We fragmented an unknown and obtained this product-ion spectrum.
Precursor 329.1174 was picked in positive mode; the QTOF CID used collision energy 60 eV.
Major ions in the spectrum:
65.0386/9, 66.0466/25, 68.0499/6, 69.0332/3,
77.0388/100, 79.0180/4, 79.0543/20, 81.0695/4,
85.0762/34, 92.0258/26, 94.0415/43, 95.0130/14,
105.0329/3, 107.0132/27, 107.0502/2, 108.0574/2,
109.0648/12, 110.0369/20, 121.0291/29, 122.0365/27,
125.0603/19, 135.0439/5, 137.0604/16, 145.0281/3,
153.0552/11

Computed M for [M+H]+: 329.1174 - 1.0073 = 328.1101
Mass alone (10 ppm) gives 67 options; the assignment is C14H20N2O5S, error +2.5 ppm, RDBE 6.
Diagnostic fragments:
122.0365 C7H6O2+, loss of C7H15N2O3S
121.0291 C7H5O2+, loss of C7H16N2O3S
94.0415 C6H6O+, loss of C8H15N2O4S
85.0762 C4H9N2+, loss of C10H12O5S
77.0388 C6H5+, loss of C8H16N2O5S; phenyl
Bond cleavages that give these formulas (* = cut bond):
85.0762 *N1CCN(*)CC1
Assigned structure COc1ccc(S(=O)(=O)N2CCN(C(C)=O)CC2)cc1OC; molecular formula C14H20N2O5S.
